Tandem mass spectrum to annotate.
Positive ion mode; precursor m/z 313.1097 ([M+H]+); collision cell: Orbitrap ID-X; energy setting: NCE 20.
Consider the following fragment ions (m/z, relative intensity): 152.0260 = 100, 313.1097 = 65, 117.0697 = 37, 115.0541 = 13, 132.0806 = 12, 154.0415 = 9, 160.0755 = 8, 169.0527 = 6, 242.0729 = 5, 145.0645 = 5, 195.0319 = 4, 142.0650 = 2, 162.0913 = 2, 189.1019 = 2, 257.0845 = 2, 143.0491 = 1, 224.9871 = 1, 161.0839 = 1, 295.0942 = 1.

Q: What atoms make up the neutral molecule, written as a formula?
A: C18H17ClN2O
Q: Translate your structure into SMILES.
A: CC(=NNC(=O)C1CC1c1ccccc1)c1ccccc1Cl
